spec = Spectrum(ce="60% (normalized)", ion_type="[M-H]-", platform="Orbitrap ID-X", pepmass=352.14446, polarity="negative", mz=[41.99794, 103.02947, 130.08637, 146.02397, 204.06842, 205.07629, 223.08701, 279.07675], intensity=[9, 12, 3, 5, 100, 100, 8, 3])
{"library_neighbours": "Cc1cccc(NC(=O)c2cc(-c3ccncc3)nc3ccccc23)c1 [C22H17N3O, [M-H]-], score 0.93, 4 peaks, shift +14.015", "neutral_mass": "353.1528", "formula": "C23H19N3O", "precursor_ion": "C23H18N3O-", "diagnostic_ions": "41.99794 = cyanate", "rdbe": "16", "class": "Quinoline carboxamides", "groups": "amide; benzene ring; pyridine", "smiles": "O=C(NCCc1ccccc1)c1cc(-c2cccnc2)nc2ccccc12"}
